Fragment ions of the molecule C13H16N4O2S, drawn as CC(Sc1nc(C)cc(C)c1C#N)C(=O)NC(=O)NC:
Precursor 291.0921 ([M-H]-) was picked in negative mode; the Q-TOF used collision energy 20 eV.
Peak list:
# ProductMz  relative abundance  Annotation
73.0405  100  C2H5N2O-
190.0489  3
191.0648  51  C10H11N2S-
217.0447  90  C11H9N2OS-
234.0706  60  C11H12N3OS-
291.0911  8  C13H15N4O2S-
